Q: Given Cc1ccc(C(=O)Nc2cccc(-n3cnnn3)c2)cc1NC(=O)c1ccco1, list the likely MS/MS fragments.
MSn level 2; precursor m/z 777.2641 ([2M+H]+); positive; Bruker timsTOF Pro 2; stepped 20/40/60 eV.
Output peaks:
strong (>30%): 95.013 228.066 249.114 389.137
medium (5-30%): 134.061 343.120 361.131
weak (<5%): 202.087 293.104
CCS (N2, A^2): 277.5
